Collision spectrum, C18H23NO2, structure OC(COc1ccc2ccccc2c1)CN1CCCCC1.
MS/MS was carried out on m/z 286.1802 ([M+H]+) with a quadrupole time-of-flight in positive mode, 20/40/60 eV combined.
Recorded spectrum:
High: [98.0966 [C6H12N+] 286.1808 [C18H24NO2+]]
Mid: [84.0809 [C5H10N+] 124.1124 [C8H14N+] 126.1279 [C8H16N+] 127.0543 [C10H7+] 129.0700 [C10H9+] 142.1230 [C8H16NO+]]
Low: [70.0654 [C4H8N+] 96.0809 [C6H10N+] 110.0966 [C7H12N+] 115.0543 [C9H7+] 128.0615 [C10H8+] 155.0859 [C12H11+] 157.0646 [C11H9O+] 183.0812 [C13H11O+]]
Ion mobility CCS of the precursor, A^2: 171.8
